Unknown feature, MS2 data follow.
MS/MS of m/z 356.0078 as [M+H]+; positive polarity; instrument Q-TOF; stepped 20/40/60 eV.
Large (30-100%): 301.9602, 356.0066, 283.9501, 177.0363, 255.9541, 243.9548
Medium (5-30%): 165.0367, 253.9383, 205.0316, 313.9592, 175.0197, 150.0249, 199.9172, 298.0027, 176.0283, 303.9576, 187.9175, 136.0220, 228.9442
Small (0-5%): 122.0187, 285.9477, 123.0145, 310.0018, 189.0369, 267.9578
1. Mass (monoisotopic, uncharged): 354.9990
2. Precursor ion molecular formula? C13H15BrN3O2S+
3. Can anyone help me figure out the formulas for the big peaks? 301.9602 C9H9BrN3O2S+, 283.9501 C9H7BrN3OS+, 255.9541 C8H7BrN3S+
4. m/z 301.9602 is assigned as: C9H9BrN3O2S+
5. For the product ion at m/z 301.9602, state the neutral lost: C4H6
6. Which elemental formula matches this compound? C13H14BrN3O2S
7. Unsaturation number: 8
8. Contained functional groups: amide, thiophene, pyrazole, aryl bromide
9. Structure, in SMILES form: Brc1ccc(-c2cc(NC(=O)COCC3CC3)[nH]n2)s1
